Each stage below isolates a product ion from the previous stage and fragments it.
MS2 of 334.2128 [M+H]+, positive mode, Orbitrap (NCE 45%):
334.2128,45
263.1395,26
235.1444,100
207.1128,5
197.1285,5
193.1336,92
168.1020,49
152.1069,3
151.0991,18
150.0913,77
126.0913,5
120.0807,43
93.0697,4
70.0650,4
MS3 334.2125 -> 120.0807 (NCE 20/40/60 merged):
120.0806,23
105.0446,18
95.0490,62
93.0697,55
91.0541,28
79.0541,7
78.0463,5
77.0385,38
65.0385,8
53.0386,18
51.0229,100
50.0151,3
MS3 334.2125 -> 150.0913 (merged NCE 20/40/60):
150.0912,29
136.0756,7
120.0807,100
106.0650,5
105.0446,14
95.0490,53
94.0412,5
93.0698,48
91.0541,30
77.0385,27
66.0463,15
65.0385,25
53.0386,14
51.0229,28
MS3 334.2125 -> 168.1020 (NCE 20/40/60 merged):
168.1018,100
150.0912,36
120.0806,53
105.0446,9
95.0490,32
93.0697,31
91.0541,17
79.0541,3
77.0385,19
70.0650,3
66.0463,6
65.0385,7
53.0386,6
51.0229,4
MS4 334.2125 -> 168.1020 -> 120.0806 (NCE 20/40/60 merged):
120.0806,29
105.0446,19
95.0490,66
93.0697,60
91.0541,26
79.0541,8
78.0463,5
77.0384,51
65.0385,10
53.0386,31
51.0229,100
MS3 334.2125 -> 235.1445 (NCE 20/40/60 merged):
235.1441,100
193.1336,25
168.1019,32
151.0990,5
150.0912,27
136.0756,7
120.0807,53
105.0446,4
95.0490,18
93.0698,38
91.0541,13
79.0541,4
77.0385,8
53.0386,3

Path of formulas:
C18H28N3O3+ -(C10H18N2O3)-> C8H10N+
C18H28N3O3+ -(C9H16N2O2)-> C9H12NO+
C18H28N3O3+ -(C9H14N2O)-> C9H14NO2+ -(CH4O2)-> C8H10N+
C18H28N3O3+ -(C5H9NO)-> C13H19N2O2+
Q: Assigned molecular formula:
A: C18H27N3O3
Q: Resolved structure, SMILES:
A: COc1c(C)cnc(CN2CCOC(C(=O)N3CCCC3)C2)c1C
